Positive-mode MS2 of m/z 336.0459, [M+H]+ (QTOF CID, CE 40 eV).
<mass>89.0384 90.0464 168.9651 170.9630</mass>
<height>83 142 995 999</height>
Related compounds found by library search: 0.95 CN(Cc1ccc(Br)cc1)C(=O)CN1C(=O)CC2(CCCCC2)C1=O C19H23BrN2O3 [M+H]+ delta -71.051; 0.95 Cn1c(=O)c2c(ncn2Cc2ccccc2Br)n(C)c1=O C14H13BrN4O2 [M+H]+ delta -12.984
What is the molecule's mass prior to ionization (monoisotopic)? 335.0382
Identify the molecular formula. C13H14BrN5O
Loss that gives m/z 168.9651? C6H9N5O
Suggested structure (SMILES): O=C(Cn1cnnn1)N(Cc1ccccc1Br)C1CC1
Structure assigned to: N-[(2-bromophenyl)methyl]-N-cyclopropyl-2-(1H-1,2,3,4-tetrazol-1-yl)acetamide
